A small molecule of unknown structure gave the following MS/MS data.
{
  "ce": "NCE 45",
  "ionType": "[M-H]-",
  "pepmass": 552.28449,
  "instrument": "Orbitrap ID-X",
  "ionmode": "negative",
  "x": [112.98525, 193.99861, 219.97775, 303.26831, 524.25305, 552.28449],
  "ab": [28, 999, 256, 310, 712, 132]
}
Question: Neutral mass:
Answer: 553.2934
Question: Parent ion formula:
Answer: C31H42ClF3NO2-
Question: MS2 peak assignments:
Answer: 524.25305 C29H38ClF3NO2-; 303.26831 C21H35O-; 219.97775 C8H2ClF3NO-; 193.99861 C7H4ClF3N-
Question: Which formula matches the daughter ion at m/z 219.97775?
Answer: C8H2ClF3NO-
Question: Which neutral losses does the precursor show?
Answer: C2H4 (ethylene) to 524.25305
Question: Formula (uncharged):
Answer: C31H43ClF3NO2
Question: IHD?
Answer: 9
Question: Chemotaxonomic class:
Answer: Benzene and substituted derivatives / Anilides
Question: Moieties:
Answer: amide; benzene ring; trifluoromethyl; aryl chloride; long alkyl chain
Question: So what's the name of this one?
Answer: CTPB
Question: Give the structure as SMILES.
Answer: CCCCCCCCCCCCCCCc1cccc(OCC)c1C(=O)Nc1ccc(Cl)c(C(F)(F)F)c1
